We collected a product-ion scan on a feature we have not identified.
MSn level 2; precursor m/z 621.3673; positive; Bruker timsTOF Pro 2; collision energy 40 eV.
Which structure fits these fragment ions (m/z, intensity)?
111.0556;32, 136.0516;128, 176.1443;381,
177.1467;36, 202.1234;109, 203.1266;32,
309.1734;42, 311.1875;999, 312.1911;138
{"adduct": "[2M+H]+", "formula": "C18H22N4O", "smiles": "Cc1ccccc1C1CCN(C(=O)Nc2ccnnc2C)CC1", "name": "4-(2-methylphenyl)-N-(3-methylpyridazin-4-yl)piperidine-1-carboxamide"}
